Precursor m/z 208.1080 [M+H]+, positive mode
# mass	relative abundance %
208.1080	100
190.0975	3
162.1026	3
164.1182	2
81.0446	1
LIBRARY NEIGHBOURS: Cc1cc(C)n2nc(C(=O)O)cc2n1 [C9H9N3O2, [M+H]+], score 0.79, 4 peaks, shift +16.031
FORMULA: C10H13N3O2
FRAGMENTS: 190.0975 C10H12N3O+, 162.1026 C9H12N3+
GROUPS: carboxylic acid; piperidine
SMILES: O=C(O)C1CCCN(c2cnccn2)C1
NAME: 1-(Pyrazin-2-yl)piperidine-3-carboxylic acid
INSTRUMENT: Orbitrap ID-X
COLLISION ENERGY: NCE 20%
